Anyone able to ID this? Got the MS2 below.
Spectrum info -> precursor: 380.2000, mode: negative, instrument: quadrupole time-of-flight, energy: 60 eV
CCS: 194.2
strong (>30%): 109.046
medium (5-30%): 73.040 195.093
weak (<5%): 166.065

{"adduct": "[M+HCOO]-", "neutral_mass": "335.2009", "precursor_ion": "C19H27FN3O4-", "formula": "C18H26FN3O2", "rdbe": "7", "smiles": "CC1CCCCC1NC(=O)NCC(=O)NCCc1ccc(F)cc1", "name": "N-[2-(4-fluorophenyl)ethyl]-2-{[(2-methylcyclohexyl)carbamoyl]amino}acetamide"}
